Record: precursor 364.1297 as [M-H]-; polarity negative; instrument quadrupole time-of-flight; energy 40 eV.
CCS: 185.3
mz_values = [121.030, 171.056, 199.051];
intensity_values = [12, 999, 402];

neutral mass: 365.1376
formula: C20H19N3O4
fragments: 199.051 C11H7N2O2-, 171.056 C10H7N2O-
smiles: CN(Cc1ccc2c(c1)OCO2)C(=O)CCc1nc2ccccc2c(=O)[nH]1
